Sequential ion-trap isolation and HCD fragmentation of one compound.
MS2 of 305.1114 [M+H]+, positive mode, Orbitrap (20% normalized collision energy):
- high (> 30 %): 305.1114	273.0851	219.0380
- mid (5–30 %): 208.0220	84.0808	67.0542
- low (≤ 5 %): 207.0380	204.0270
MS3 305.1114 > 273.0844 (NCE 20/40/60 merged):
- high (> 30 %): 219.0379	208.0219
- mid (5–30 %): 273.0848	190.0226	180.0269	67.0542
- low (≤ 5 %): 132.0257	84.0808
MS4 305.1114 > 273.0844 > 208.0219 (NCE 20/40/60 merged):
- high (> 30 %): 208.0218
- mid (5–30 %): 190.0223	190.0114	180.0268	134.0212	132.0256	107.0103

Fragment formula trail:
C13H16F3N2O3+ -(CH4O)-> C12H12F3N2O2+ -(C2H8FN)-> C10H4F2NO2+
1. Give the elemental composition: C13H15F3N2O3
2. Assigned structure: COC1CCN(C(=O)c2cc(C(F)(F)F)c[nH]c2=O)CC1
